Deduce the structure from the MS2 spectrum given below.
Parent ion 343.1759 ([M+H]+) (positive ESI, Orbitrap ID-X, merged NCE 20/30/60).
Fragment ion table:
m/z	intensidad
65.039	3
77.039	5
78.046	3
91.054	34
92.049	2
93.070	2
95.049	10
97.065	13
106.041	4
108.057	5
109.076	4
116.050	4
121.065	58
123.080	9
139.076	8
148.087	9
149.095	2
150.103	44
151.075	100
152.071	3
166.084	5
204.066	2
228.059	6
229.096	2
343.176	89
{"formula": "C18H22N4O3", "smiles": "COc1ccc(OC)c(CNC(=O)c2ccnc(N3CCCC3)n2)c1"}
